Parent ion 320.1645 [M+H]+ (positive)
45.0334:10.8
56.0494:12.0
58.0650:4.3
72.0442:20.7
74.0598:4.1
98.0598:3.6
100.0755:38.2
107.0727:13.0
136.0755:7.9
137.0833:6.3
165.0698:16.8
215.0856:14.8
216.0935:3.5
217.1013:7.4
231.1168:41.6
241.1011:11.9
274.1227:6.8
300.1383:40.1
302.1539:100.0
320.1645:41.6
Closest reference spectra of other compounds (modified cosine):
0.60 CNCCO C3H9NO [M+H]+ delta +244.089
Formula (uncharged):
C21H21NO2
Name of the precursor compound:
9-[4-(4-morpholinyl)-2-butynyl]-9H-fluoren-9-ol
In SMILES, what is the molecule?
OC1(CC#CCN2CCOCC2)c2ccccc2-c2ccccc21
Which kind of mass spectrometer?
Orbitrap ID-X
Collision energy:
NCE 20%
